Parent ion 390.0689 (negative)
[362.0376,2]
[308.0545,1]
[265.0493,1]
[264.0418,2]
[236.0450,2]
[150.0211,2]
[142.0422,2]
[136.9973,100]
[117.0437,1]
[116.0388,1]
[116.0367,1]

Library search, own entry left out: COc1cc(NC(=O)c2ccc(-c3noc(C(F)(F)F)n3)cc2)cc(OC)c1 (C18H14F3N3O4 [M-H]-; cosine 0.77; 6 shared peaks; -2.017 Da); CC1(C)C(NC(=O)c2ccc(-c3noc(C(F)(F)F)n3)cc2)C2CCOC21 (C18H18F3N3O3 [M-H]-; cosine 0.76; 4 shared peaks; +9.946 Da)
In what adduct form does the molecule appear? [M-H]-
Monoisotopic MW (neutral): 391.0780
Neutral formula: C18H12F3N3O4
Main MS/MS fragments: 136.9973 C3F3N2O-
Assigned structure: c1cc(C(=O)Nc2cccc3c2OCCO3)ccc1-c1noc(C(F)(F)F)n1
MS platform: Bruker timsTOF Pro 2
CE: 40 eV
Collision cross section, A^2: 192.9
